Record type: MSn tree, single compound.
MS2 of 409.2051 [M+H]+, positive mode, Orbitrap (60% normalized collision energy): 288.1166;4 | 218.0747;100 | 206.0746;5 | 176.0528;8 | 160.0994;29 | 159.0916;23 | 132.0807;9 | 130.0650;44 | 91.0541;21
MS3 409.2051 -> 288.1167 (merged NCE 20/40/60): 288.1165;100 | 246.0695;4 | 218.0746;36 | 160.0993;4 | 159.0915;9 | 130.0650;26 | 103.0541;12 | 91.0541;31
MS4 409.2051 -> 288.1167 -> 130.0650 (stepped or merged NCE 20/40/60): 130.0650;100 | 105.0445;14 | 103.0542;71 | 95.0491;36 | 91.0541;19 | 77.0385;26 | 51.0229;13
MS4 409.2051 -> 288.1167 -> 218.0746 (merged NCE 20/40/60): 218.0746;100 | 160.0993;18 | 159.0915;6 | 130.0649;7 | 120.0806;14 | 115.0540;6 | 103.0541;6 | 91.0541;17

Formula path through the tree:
C23H29N4OS+ -(C8H11N)-> C15H18N3OS+ -(C6H10N2OS)-> C9H8N+
C23H29N4OS+ -(C8H11N)-> C15H18N3OS+ -(C4H6O)-> C11H12N3S+
Which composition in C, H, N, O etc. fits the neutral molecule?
C23H28N4OS
What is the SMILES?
CCCn1c(CCc2ccccc2)nnc1SCC(=O)Nc1c(C)cccc1C
